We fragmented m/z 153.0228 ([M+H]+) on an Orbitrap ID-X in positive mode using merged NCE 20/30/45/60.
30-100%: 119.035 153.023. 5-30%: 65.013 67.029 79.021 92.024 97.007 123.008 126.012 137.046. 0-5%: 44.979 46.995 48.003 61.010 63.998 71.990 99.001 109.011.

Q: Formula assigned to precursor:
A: C5H5N4S+
Q: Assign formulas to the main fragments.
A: 119.035 C5H3N4+
Q: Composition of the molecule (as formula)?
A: C5H4N4S
Q: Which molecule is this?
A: mercaptopurine
Q: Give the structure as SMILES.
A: c1nc(S)c2[nH]cnc2n1
